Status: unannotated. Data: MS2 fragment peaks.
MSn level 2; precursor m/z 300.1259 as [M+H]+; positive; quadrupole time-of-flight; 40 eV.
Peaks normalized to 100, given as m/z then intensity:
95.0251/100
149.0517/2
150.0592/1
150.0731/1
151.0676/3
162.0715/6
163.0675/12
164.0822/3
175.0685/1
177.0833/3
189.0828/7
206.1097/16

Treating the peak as [M+H]+ leaves a neutral of 300.1259 - 1.0073 = 299.1186 Da.
Mass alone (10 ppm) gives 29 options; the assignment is C15H14FN5O, error +1.3 ppm, RDBE 11.
Explained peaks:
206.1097 C11H13FN3+, loss of C4H2N2O
189.0828 C11H10FN2+, loss of C4H5N3O
177.0833 C10H10FN2+, loss of C5H5N3O
163.0675 C9H8FN2+, loss of C6H7N3O
162.0715 C10H9FN+, loss of C5H6N4O
151.0676 C8H8FN2+, loss of C7H7N3O
95.0251 C4H3N2O+, loss of C11H12FN3
Candidate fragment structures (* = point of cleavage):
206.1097 *N1CCN(c2cccc(F)c2C#N)CC1
189.0828 *CCN(CC*)c1cccc(F)c1C#N
95.0251 *C(=O)c1cc[nH]n1
Result: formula C15H14FN5O, SMILES N#Cc1c(F)cccc1N1CCN(C(=O)c2cc[nH]n2)CC1
